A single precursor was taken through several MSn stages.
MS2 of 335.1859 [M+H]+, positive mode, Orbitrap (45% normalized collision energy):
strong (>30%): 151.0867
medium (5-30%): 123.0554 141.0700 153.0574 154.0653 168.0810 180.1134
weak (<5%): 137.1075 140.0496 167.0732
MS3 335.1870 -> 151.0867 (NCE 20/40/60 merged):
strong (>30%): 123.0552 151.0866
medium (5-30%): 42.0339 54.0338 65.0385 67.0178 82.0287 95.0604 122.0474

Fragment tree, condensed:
C20H23N4O+ -(C12H12N2)-> C8H11N2O+
{"formula": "C20H22N4O", "smiles": "CCn1nc(C)c(C(=O)N2CC=C(c3ccc(C#N)cc3)CC2)c1C"}
